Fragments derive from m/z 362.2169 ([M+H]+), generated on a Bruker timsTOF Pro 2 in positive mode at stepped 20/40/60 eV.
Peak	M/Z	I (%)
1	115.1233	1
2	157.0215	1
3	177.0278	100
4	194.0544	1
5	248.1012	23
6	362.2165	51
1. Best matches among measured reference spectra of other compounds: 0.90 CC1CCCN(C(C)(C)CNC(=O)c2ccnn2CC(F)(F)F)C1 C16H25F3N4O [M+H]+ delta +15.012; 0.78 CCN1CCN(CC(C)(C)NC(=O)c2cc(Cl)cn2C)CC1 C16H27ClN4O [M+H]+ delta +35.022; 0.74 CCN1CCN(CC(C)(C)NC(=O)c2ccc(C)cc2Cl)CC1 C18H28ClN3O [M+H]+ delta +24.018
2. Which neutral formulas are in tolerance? C17H31NO7 (-1.2 ppm), C16H26F3N5O (+1.9 ppm), C13H28ClN9O (-2.5 ppm), C15H31ClF3N3O (-3.2 ppm), C18H29F2NO4 (+8.7 ppm); 27 CHNOPSFCl formulas within 10 ppm
3. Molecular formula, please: C16H26F3N5O
4. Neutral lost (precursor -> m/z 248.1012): C6H14N2
5. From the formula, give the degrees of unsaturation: 5
6. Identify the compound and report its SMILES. CCN1CCN(CC(C)CNC(=O)c2cnn(CC(F)(F)F)c2)CC1
